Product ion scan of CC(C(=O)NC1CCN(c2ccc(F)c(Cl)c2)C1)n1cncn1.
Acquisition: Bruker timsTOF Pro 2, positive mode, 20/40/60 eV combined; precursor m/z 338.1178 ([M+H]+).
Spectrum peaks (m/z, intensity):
- 70.041; 34 = C2H4N3+
- 112.077; 47 = C6H10NO+
- 124.076; 72 = C7H10NO+
- 128.990; 110 = C6H3ClF+
- 135.048; 39 = C8H6FN+
- 148.057; 28 = C9H7FN+
- 156.001; 256 = C7H4ClFN+
- 156.998; 57
- 158.018; 146 = C7H6ClFN+
- 161.064; 143 = C10H8FN+
- 196.033; 339 = C10H8ClFN+
- 198.048; 386 = C10H10ClFN+
- 213.060; 105 = C10H11ClFN2+
- 225.060; 43 = C11H11ClFN2+
- 269.086; 114 = C13H15ClFN2O+
- 338.119; 999 = C15H18ClFN5O+
Collision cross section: 168.6
